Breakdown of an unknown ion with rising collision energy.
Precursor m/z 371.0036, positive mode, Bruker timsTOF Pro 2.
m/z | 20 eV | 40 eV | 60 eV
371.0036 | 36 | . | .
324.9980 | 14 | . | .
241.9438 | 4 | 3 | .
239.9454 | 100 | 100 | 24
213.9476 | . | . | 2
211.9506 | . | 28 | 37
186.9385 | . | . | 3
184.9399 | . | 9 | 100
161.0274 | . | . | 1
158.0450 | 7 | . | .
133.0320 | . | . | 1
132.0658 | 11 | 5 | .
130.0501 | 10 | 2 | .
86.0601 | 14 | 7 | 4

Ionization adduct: [M+H]+. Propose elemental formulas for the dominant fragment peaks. 324.9980 C13H11BrFN2O2+; 239.9454 C9H4BrFNO+; 211.9506 C8H4BrFN+; 132.0658 C5H10NO3+; 86.0601 C4H8NO+. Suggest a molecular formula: C14H12BrFN2O4. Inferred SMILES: C1C(C(=O)O)OCCN1C(=O)c1cc2c(F)cc(Br)cc2[nH]1.
